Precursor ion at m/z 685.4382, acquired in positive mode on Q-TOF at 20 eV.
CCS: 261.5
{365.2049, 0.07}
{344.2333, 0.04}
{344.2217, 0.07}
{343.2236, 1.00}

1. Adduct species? [2M+H]+
2. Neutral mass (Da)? 342.2168
3. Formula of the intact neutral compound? C18H26N6O
4. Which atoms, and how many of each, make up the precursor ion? C36H53N12O2+
5. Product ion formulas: 343.2236 C18H27N6O+
